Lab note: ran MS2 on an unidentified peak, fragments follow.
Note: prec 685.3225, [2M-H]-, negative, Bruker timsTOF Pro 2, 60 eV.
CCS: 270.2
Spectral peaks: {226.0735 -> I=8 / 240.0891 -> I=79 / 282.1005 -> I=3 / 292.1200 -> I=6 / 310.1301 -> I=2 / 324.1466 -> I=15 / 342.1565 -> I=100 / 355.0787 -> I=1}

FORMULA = C17H21N5O3
SMILES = COCCC(C)(O)CNc1nc2c(cnn2-c2ccccc2)c(=O)[nH]1
